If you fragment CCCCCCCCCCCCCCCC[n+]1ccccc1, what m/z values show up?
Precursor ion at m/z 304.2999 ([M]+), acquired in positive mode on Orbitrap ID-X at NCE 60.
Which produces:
41.039 (84) [C3H5+], 43.054 (90) [C3H7+], 57.070 (203) [C4H9+], 71.085 (29) [C5H11+], 80.049 (999) [C5H6N+]
